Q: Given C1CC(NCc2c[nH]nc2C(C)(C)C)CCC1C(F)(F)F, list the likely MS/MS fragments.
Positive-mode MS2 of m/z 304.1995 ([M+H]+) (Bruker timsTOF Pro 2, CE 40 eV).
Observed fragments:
83.062 (4, C4H7N2+), 95.061 (17), 109.078 (2, C6H9N2+), 121.077 (2, C7H9N2+), 122.085 (39, C7H10N2+), 137.108 (100, C8H13N2+)
CCS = 174.1
